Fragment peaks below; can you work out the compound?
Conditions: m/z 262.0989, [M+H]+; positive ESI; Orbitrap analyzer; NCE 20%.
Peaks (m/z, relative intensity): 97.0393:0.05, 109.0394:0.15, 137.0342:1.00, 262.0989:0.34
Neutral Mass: 261.0914
Precursor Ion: C13H13FN3O2+
Fragments: 137.0342 C6H5N2O2+; 109.0394 C5H5N2O+; 97.0393 C4H5N2O+
Formula: C13H12FN3O2
Smiles: c1(=O)ncccn1CC(=O)Nc1ccc(F)c(C)c1
